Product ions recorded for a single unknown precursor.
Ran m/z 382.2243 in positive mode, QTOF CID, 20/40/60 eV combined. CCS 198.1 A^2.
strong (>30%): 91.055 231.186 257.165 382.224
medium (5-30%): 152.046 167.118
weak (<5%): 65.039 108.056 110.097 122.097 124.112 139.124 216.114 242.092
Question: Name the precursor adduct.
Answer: [M+H]+
Question: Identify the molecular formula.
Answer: C21H27N5O2
Question: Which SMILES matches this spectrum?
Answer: COc1nccc(NC(=O)N2CCC3(CCN(Cc4ccccc4)CC3)C2)n1
